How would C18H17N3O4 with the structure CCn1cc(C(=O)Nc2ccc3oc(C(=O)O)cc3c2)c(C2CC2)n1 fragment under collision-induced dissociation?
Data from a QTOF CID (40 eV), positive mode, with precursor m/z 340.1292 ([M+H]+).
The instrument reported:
- intense (above 30% of base peak): 135.056 [C7H7N2O+] / 135.092 [C8H11N2+] / 163.088 [C9H11N2O+]
- moderate (5-30%): 80.050 [C5H6N+] / 107.061 [C6H7N2+] / 108.045 [C6H6NO+] / 108.081 / 109.076 [C6H9N2+] / 137.108 [C8H13N2+] / 176.035 [C9H6NO3+]
- faint (below 5%): 81.045 / 118.066 [C8H8N+] / 203.046 / 228.029
